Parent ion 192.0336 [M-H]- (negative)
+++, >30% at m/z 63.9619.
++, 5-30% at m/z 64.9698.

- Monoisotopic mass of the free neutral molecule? 193.0409
- Formula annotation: C6H11NO4S
- Deduced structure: O=C(O)CN1CCCCS1(=O)=O
- Which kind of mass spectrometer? Orbitrap ID-X
- Which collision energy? NCE 60
